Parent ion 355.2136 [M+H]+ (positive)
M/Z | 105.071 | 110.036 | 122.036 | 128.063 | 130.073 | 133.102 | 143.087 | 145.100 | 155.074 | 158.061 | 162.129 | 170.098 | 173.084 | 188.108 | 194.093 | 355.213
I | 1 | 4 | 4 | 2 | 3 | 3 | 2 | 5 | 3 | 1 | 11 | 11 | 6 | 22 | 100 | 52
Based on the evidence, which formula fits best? C20H26N4O2. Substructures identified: urea; benzene ring; pyrazole. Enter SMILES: c1(C)cc(C)c2c(c1)CCN(C(=O)Nc1ccnn1CC1CCOC1)C2. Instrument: Bruker timsTOF Pro 2. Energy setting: stepped 20/40/60 eV. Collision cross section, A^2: 192.0.
